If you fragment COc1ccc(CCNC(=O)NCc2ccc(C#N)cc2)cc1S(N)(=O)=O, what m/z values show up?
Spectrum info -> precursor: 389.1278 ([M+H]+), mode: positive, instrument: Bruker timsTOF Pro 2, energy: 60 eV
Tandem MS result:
{"mzs": [77.0394,89.0395,91.0549,103.0549,104.0508,105.0706,116.0503,118.0656,120.0817,121.0659,131.0612,132.0451],
 "intensities": [5.5,14.7,6.3,8.0,10.1,2.5,100.0,3.5,2.1,2.1,20.8,2.6]}
